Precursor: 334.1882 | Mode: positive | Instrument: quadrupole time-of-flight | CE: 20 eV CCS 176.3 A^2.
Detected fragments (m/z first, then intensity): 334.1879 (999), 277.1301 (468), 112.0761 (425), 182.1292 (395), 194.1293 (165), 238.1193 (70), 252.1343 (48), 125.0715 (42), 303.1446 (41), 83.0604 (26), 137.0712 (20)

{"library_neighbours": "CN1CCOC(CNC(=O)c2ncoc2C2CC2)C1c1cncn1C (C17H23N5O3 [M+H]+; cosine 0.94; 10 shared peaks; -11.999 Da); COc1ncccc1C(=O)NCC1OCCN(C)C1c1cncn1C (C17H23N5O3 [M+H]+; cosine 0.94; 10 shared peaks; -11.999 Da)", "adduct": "[M+H]+", "formula": "C16H23N5O3", "groups": "amide; tertiary amine; morpholine; imidazole", "name": "5-ethyl-N-{[(2S,3S)-4-methyl-3-(1-methyl-1H-imidazol-5-yl)morpholin-2-yl]methyl}-1,3-oxazole-4-carboxamide", "smiles": "C1COC(CNC(=O)c2ncoc2CC)C(c2cncn2C)N1C"}
